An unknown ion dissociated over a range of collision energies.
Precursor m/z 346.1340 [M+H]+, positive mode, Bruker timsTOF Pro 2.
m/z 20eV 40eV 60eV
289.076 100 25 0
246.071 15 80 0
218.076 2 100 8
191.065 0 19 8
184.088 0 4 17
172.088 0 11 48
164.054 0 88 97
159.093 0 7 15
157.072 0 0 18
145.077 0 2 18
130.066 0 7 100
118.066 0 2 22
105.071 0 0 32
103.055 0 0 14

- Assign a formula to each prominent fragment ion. 289.076 C13H13N4O2S+, 246.071 C12H12N3OS+, 218.076 C11H12N3S+, 172.088 C10H10N3+, 105.071 C8H9+, 103.055 C8H7+
- Empirical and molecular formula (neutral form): C16H19N5O2S
- Enter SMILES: N(C(=O)CSc1nncn1-c1ccc(C)cc1C)C(=O)NC1CC1
